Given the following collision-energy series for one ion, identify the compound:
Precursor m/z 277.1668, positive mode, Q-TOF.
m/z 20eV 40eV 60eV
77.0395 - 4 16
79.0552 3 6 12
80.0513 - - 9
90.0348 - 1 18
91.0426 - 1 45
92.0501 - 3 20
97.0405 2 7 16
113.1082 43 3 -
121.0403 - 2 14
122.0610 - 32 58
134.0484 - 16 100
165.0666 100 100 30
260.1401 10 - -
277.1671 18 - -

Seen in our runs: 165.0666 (C8H9N2O2+) tops the low-energy scan, 134.0484 (C7H6N2O+) tops the high-energy scan.
{"adduct": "[M+H]+", "fragments": "260.1401 C14H18N3O2+, 165.0666 C8H9N2O2+, 134.0484 C7H6N2O+, 122.0610 C7H8NO+, 121.0403 C6H5N2O+, 113.1082 C6H13N2+, 92.0501 C6H6N+, 91.0426 C6H5N+", "formula": "C14H20N4O2", "smiles": "N(C(=O)N1CC2CCC2(N)C1)c1cc(COC)ccn1", "name": "rac-(1R,5S)-1-amino-N-[4-(methoxymethyl)pyridin-2-yl]-3-azabicyclo[3.2.0]heptane-3-carboxamide"}
